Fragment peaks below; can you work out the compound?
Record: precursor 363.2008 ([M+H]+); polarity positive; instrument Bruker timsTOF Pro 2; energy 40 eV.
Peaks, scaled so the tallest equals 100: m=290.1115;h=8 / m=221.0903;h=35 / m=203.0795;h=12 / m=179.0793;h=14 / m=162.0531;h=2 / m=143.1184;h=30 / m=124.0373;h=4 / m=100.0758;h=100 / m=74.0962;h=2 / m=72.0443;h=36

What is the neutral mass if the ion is [M+H]+? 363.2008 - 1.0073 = 362.1935 Da.
Within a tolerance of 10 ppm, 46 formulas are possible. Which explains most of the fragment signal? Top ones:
C16H25F3N4O2 +1.6 ppm, 100%
C14H22N10O2 +2.2 ppm, 100%
C18H26N4O4 -5.2 ppm, 100%
Explained-intensity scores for C16H25F3N4O2 and C14H22N10O2 are indistinguishable; the molecular formula is C16H25F3N4O2 (+1.6 ppm, RDBE 5).
My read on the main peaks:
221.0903 C9H12F3N2O+, loss of C7H14N2O
179.0793 C7H10F3N2+, loss of C9H16N2O2
143.1184 C7H15N2O+, loss of C9H11F3N2O
100.0758 C5H10NO+, loss of C11H16F3N3O; methylene-morpholinium
72.0443 C3H6NO+, loss of C13H20F3N3O
Substructure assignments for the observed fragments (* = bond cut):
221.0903 *OCC(*)c1c(C)nn(CC(F)(F)F)c1C
179.0793 *c1c(C)nn(CC(F)(F)F)c1C
143.1184 *CCN(*)C(=O)N(CC)CC
100.0758 *C(=O)N(CC)CC
Here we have 3-[3,5-dimethyl-1-(2,2,2-trifluoroethyl)-1H-pyrazol-4-yl]-N,N-diethylmorpholine-4-carboxamide, C16H25F3N4O2, whose SMILES is CCN(CC)C(=O)N1CCOCC1c1c(C)nn(CC(F)(F)F)c1C.
